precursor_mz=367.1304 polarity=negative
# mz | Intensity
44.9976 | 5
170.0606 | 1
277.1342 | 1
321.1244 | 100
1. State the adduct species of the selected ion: [M+HCOO]-
2. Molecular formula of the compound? C19H18N2O3
3. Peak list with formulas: 321.1244 C19H17N2O3-, 44.9976 CHO2-
4. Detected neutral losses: CH2O2 (formic acid from the adduct) to 321.1244
5. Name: METHYL 3-[3-(1H-INDOL-4-YL)PROPANAMIDO]BENZOATE
6. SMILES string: COC(=O)c1cccc(NC(=O)CCc2cccc3[nH]ccc23)c1
7. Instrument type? Orbitrap ID-X
8. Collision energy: 20% (normalized)
